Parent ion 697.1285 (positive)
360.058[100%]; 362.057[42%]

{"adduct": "[2M+Na]+", "formula": "C14H15ClF3NO3", "instrument": "Bruker timsTOF Pro 2", "collision_energy": "20/40/60 eV combined", "ccs": "245.2"}
